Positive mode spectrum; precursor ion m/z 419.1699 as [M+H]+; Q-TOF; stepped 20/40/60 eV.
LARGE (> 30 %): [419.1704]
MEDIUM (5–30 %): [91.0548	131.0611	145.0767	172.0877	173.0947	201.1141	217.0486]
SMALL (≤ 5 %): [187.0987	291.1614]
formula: C21H21F3N4O2
smiles: CC(c1ccc(-n2cncn2)cc1)N(C)C(=O)c1ccc(COCC(F)(F)F)cc1
